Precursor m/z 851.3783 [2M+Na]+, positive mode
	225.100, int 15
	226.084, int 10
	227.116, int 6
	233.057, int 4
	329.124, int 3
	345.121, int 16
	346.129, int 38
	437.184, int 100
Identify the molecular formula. C26H26N2O3. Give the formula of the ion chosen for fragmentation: C52H52N4NaO6+. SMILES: C1CN(C(=O)c2ccccc2OCc2ccccc2)CCC1C(=O)Nc1ccccc1. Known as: 1-[2-(benzyloxy)benzoyl]-N-phenylpiperidine-4-carboxamide. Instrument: Bruker timsTOF Pro 2. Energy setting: 60 eV. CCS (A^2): 276.5.
